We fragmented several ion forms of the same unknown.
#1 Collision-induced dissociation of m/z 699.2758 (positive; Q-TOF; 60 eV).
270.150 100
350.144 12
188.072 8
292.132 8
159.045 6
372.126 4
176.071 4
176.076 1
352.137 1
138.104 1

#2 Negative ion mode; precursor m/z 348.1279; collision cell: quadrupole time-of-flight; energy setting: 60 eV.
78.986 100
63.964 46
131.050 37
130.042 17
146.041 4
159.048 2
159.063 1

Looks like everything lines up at 349.1343 from 699.2758 as [2M+H]+, 349.1352 from 348.1279 as [M-H]- neutral.
FORMULA	C18H23NO4S
FRAGMENTS	from the [M-H]- precursor, 146.041 C6H10O2S-; 131.050 C9H7O-; 130.042 C9H6O-; 78.986 CH3O2S-; 63.964 O2S-
SMILES	Cc1cccc2oc(C(=O)NCC3(S(C)(=O)=O)CCCCC3)cc12
